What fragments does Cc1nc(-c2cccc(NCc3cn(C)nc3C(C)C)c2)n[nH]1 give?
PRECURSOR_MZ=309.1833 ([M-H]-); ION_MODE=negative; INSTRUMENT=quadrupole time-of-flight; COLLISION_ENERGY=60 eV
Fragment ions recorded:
intense [above 30% of base peak]: 172.075, 145.064, 117.047, 90.035
moderate [5-30%]: 171.068, 102.035
faint [below 5%]: 143.061, 128.037, 116.050, 115.029
